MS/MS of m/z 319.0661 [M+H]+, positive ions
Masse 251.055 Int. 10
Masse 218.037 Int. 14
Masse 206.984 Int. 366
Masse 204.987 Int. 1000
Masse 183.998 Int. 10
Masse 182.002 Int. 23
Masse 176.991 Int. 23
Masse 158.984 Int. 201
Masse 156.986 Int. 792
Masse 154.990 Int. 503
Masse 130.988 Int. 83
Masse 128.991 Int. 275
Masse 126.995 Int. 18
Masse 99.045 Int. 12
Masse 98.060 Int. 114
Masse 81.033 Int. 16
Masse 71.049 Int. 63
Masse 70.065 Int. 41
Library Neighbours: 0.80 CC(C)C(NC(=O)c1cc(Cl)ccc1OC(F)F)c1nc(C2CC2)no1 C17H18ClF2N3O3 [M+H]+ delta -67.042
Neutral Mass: 318.0583
Formula: C13H13ClF2N2O3
Fragments: 204.987 C8H4ClF2O2+, 154.990 C7H4ClO2+, 128.991 C6H3ClF+
Smiles: O=C1CCC(NC(=O)c2cc(Cl)ccc2OC(F)F)CN1
Instrument: Bruker timsTOF Pro 2
Collision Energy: 40 eV
Ccs: 169.9
